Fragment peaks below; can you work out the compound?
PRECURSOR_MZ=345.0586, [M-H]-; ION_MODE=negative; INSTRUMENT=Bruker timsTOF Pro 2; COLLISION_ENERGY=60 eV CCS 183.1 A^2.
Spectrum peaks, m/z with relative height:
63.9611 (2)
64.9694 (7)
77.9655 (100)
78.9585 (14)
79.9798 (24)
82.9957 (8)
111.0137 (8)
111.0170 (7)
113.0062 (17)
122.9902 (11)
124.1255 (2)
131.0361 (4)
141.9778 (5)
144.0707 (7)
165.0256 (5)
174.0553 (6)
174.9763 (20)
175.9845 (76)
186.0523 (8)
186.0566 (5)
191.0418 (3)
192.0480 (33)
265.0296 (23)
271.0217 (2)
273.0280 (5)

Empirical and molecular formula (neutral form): C13H18N2O5S2
Which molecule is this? ethyl 1-(3-methyl-5-sulfamoylthiophene-2-carbonyl)pyrrolidine-2-carboxylate
Translate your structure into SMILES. CCOC(=O)C1CCCN1C(=O)c1sc(S(N)(=O)=O)cc1C
